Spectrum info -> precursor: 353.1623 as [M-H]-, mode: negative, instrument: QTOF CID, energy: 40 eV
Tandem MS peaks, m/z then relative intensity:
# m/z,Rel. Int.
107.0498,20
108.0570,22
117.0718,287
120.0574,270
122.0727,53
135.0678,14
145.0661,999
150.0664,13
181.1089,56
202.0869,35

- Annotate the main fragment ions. 202.0869 C12H12NO2-; 181.1089 C8H13N4O-; 145.0661 C10H9O-; 122.0727 C6H8N3-; 120.0574 C6H6N3-; 117.0718 C9H9-
- Loss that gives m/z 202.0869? C7H9N3O
- Composition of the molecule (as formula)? C19H22N4O3
- Unsaturation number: 11
- Annotation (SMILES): CCc1c(C(=O)N(C)CC2OCCC2c2ncn[nH]2)oc2ccccc12
